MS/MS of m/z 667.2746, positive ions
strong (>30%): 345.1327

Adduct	[2M+Na]+
Neutral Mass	322.1430
Formula	C18H18N4O2
Instrument	Bruker timsTOF Pro 2
Collision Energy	20 eV
Ccs	242.3
